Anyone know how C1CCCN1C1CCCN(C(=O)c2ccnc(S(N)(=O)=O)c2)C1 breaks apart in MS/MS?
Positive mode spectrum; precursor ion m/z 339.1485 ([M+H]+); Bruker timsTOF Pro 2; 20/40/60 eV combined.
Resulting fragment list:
66.035 | 0.054 [C4H4N+]; 84.081 | 0.029 [C5H10N+]; 93.045 | 0.145 [C5H5N2+]; 94.030 | 0.103; 110.060 | 0.038 [C6H8NO+]; 150.066 | 0.032; 157.008 | 0.065 [C5H5N2O2S+]; 185.002 | 0.621 [C6H5N2O3S+]; 187.087 | 0.157 [C11H11N2O+]; 204.113 | 0.050 [C11H14N3O+]; 268.075 | 0.313 [C11H14N3O3S+]; 339.149 | 1.000 [C15H23N4O3S+]
Ion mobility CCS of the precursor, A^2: 181.2
